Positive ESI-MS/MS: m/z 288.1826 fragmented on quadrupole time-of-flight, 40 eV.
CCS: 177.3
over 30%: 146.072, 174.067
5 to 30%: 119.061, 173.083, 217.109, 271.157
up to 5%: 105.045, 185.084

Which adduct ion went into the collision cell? [M+H]+
Determine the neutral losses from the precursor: H3N (ammonia) to 271.157
Formula: C15H21N5O
Output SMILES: Cc1cc(C(=O)N2CCNC(C)(C)C2)c2cnn(C)c2n1
